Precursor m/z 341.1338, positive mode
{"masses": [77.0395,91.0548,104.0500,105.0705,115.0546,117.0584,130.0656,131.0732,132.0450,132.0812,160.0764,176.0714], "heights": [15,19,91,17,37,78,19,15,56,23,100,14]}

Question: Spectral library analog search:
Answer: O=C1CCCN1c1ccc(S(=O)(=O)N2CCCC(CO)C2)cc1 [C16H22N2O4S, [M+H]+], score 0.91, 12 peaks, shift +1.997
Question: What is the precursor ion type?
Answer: [M+H]+
Question: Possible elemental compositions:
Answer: C14H15F3N6O (+1.7 ppm), C16H21FN2O3S (+2.4 ppm), C14H23F3N2S2 (+3.1 ppm), C11H24N4O4S2 (+7.7 ppm), C21H21FOS (-9.4 ppm); 68 CHNOPSFCl formulas within 10 ppm
Question: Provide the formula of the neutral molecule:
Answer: C16H21FN2O3S
Question: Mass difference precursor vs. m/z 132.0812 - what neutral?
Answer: C7H12FNO3S
Question: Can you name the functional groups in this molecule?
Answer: lactam; sulfonamide; benzene ring; piperidine
Question: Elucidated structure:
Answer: CC1(F)CCCN(S(=O)(=O)c2ccc(N3CCCC3=O)cc2)C1
Question: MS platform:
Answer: Bruker timsTOF Pro 2
Question: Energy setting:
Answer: 60 eV
Question: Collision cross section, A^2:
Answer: 177.8
